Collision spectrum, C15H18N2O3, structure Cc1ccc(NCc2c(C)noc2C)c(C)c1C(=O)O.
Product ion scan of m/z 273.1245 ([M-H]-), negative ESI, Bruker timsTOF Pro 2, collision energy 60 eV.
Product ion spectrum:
67.019 <9> [C4H3O-] / 80.050 <16> [C5H6N-] / 81.033 <7> [C5H5O-] / 82.030 <15> [C4H4NO-] / 90.036 <4> [C6H4N-] / 103.040 <4> / 115.042 <6> [C8H5N-] / 116.049 <3> [C8H6N-] / 118.064 <5> [C8H8N-] / 119.073 <44> / 120.080 <57> [C8H10N-] / 129.043 <8> / 129.057 <5> / 130.065 <100> [C9H8N-] / 131.063 <4> / 154.054 <4> / 155.062 <23> / 157.052 <7> / 171.094 <43> / 172.077 <65>
CCS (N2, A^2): 171.2
